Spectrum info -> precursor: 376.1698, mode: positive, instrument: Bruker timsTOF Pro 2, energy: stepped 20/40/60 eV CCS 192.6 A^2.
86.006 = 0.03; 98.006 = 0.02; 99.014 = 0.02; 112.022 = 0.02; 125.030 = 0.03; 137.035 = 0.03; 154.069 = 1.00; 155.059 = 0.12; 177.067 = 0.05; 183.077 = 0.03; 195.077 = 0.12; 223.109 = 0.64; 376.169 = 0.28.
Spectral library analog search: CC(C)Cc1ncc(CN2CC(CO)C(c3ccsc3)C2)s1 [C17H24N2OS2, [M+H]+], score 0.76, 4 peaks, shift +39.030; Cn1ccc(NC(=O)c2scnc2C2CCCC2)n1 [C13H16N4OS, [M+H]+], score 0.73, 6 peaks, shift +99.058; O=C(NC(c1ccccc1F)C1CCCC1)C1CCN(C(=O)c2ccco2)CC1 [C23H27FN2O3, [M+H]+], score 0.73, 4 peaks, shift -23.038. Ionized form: [M+H]+. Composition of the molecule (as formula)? C19H25N3O3S. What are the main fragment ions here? 223.109 C11H15N2O3+; 195.077 C9H11N2O3+; 177.067 C9H9N2O2+; 154.069 C8H12NS+; 125.030 C6H7NS+. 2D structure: CCOC(=O)C1=C(C)N(C2CC2)C(=O)NC1c1cnc(C2CCCC2)s1.
